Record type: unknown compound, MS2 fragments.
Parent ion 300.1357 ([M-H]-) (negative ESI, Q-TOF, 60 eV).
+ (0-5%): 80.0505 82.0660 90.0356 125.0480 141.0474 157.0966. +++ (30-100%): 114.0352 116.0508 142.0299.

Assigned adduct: [M-H]-. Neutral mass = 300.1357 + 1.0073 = 301.1430 Da.
Mass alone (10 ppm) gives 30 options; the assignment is C16H19N3O3, error +1.1 ppm, RDBE 9.
The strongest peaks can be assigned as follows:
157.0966 C7H13N2O2-, loss of C9H5NO
142.0299 C9H4NO-, loss of C7H14N2O2
116.0508 C8H6N-, loss of C8H12N2O3
114.0352 C8H4N-, loss of C8H14N2O3
80.0505 C5H6N-, loss of C11H12N2O3
Assign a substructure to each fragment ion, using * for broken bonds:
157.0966 *N1CCCC1(COC)C(N)=O
142.0299 *C(=O)Cc1ccc(C#N)cc1
116.0508 *Cc1ccc(C#N)cc1
114.0352 *Cc1ccc(C#N)cc1
Identified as COCC1(C(N)=O)CCCN1C(=O)Cc1ccc(C#N)cc1 (molecular formula C16H19N3O3).
